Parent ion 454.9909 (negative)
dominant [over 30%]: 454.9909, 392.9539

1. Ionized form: [M-H]-
2. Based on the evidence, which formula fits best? C17H15BrClFN4O3
3. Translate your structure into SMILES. Cn1cnc2c(F)c(Nc3ccc(Br)cc3Cl)c(C(=O)NOCCO)cc21
4. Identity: Selumetinib
5. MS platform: Orbitrap ID-X
6. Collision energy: NCE 20%
